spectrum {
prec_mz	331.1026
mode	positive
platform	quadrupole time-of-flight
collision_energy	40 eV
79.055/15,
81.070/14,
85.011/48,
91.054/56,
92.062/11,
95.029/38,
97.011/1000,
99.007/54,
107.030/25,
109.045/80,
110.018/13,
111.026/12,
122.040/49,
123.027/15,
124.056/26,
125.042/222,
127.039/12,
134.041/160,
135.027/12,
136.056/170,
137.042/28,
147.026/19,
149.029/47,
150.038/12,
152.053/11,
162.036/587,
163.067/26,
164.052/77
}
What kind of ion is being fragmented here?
[M+H]+
Molecular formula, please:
C16H15FN4OS
Key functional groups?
amide; benzene ring; thiophene; aryl fluoride
Canonical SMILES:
CC(CNC(=O)c1cn(-c2ccc(F)cc2)nn1)c1ccsc1
